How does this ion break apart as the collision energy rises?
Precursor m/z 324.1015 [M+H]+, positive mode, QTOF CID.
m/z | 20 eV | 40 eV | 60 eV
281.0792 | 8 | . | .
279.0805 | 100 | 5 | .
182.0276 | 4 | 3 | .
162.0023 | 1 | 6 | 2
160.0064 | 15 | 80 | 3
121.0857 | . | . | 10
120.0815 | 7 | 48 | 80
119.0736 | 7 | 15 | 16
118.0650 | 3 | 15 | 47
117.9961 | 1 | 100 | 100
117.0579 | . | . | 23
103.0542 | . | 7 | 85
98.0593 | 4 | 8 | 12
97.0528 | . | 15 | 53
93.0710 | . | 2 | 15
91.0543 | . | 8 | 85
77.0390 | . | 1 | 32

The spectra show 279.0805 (C13H15N2O3S+) as the strongest signal at low energy, with 117.9961 (C3H4NO2S+) taking its place at high energy.
1. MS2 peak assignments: 279.0805 C13H15N2O3S+; 160.0064 C5H6NO3S+; 120.0815 C8H10N+; 119.0736 C8H9N+; 118.0650 C8H8N+; 117.9961 C3H4NO2S+; 117.0579 C8H7N+; 103.0542 C8H7+
2. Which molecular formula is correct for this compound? C14H17N3O4S
3. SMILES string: Cc1noc(C)c1S(=O)(=O)NC(Cc1ccccc1)C(N)=O
